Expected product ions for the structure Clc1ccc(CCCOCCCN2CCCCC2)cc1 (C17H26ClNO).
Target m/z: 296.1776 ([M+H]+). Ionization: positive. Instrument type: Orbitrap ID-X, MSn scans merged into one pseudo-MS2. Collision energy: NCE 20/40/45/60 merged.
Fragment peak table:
41.0385 (2), 42.0338 (7), 44.0494 (3), 55.0541 (16), 69.0697 (4), 70.0649 (10), 89.0384 (4), 96.0806 (3), 98.0962 (100), 125.0150 (15), 126.1275 (51), 296.1773 (87)
